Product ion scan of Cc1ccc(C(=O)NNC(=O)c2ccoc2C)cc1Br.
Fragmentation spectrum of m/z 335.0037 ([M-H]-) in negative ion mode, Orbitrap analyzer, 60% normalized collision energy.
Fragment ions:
41.9980(34.2) <CNO->;78.9182(100.0) <Br->;81.0340(6.0) <C5H5O->;124.0398(2.0) <C6H6NO2->;226.9814(2.2) <C8H8BrN2O->
